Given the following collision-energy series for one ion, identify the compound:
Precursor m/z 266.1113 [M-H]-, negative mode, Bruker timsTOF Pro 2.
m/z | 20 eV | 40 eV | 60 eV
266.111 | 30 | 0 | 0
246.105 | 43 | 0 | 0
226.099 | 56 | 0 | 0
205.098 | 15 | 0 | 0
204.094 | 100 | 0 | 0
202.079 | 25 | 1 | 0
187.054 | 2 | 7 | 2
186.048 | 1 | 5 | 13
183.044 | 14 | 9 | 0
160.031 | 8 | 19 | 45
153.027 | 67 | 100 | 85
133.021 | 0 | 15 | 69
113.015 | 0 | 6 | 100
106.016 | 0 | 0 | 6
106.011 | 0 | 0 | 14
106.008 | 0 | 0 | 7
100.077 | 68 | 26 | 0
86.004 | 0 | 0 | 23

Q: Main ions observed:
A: 246.105 C13H13FN3O-, 226.099 C13H12N3O-, 204.094 C11H11FN3-, 202.079 C11H9FN3-, 183.044 C10H5N3O-, 153.027 C7H3F2N2-, 133.021 C7H2FN2-, 100.077 C5H10NO-
Q: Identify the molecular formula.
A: C13H15F2N3O
Q: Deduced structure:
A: CCCNC(=O)CCNc1c(F)cc(C#N)cc1F
Q: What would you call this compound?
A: 3-[(4-cyano-2,6-difluorophenyl)amino]-N-propylpropanamide
